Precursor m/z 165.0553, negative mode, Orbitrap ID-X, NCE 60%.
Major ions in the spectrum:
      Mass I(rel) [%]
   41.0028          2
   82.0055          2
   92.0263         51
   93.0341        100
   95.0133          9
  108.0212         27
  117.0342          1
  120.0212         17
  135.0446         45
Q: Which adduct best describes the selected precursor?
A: [M-H]-
Q: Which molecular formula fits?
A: C9H10O3
Q: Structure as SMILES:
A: c1cc(C(=O)CCO)ccc1O
Q: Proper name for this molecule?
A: 3,4'-Dihydroxypropiophenone
